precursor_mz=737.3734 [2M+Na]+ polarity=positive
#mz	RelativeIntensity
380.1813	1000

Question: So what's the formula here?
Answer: C17H23N7O2
Question: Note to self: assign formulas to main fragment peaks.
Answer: 380.1813 C17H23N7NaO2+
Question: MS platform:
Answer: Bruker timsTOF Pro 2
Question: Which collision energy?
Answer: 20/40/60 eV combined
Question: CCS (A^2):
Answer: 257.4
